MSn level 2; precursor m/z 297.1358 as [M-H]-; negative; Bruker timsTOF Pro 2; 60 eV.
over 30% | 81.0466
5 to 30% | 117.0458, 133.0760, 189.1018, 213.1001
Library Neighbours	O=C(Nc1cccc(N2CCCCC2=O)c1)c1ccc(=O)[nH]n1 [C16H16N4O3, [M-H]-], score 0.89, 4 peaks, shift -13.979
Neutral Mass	298.1430
Formula	C16H18N4O2
Fragments	189.1018 C11H13N2O-, 117.0458 C7H5N2-, 81.0466 C4H5N2-
Name	3-methyl-N-[3-(pyrrolidine-1-carbonyl)phenyl]-1H-pyrazole-5-carboxamide
Smiles	O=C(c1cccc(NC(=O)c2cc(C)n[nH]2)c1)N1CCCC1
